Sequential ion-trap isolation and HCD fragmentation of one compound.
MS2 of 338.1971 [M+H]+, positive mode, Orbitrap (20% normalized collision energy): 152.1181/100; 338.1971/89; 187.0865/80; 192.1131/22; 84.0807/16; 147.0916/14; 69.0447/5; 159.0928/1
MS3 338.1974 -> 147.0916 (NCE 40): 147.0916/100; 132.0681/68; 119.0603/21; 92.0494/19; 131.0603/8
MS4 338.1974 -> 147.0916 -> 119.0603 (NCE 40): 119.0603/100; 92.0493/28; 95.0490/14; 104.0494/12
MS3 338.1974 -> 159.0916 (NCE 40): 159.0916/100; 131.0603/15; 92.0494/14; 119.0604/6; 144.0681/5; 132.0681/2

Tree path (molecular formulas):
C19H24N5O+ -(C10H13N3O)-> C9H11N2+ -(C2H4)-> C7H7N2+
C19H24N5O+ -(C9H13N3O)-> C10H11N2+
{"formula": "C19H23N5O", "smiles": "CCc1nc2ccccc2n1CC(=O)N1CCCCC1c1ncc[nH]1"}
